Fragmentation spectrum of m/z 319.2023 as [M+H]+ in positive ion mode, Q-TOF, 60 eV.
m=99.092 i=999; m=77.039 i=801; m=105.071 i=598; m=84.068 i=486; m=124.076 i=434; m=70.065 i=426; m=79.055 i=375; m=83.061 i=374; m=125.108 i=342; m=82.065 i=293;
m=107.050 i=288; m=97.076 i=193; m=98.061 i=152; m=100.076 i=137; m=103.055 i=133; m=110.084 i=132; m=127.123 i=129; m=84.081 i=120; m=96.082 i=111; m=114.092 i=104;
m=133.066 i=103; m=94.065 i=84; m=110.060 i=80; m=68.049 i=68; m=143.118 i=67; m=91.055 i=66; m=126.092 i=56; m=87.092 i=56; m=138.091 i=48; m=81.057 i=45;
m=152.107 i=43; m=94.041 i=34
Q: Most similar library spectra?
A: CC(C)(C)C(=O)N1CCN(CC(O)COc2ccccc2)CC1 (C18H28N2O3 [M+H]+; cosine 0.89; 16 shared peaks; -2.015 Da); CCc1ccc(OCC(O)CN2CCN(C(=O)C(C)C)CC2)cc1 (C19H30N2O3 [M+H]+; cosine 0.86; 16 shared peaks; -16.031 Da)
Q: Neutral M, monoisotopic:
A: 318.1943
Q: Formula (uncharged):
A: C18H26N2O3
Q: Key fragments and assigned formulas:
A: 124.076 C7H10NO+, 105.071 C8H9+, 99.092 C5H11N2+, 84.068 C4H8N2+, 83.061 C4H7N2+, 79.055 C6H7+, 77.039 C6H5+, 70.065 C4H8N+
Q: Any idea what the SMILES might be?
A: O=C(C1CCC1)N1CCN(CC(O)COc2ccccc2)CC1
